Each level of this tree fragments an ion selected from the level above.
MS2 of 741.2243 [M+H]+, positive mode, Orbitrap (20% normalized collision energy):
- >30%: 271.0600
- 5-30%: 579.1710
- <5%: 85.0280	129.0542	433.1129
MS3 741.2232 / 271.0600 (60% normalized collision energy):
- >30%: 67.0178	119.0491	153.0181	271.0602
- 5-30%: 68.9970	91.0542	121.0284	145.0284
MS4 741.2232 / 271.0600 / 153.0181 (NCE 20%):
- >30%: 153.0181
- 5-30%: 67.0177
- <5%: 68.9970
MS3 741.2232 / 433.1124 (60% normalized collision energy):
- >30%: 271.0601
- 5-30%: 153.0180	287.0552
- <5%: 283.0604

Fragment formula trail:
C33H41O19+, minus C18H30O14 gives C15H11O5+, minus C8H6O gives C7H5O4+
C33H41O19+, minus C12H20O9 gives C21H21O10+
FORMULA	C33H40O19
CLASS	Phenylpropanoids and polyketides / Flavonoids
SMILES	CC1OC(OC2C(Oc3cc(O)c4c(=O)cc(-c5ccc(O)cc5)oc4c3)OC(COC3OC(CO)C(O)C(O)C3O)C(O)C2O)C(O)C(O)C1O
